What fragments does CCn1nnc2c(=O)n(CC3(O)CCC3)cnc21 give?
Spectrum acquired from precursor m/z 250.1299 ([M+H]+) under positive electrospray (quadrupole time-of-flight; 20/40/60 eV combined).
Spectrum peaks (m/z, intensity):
strong (>30%): 138.0418 [C4H4N5O+] 166.0731 [C6H8N5O+] 250.1303 [C11H16N5O2+]
medium (5-30%): 110.0355 232.1199 [C11H14N5O+]
weak (<5%): 82.0403 176.0823
CCS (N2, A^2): 154.2
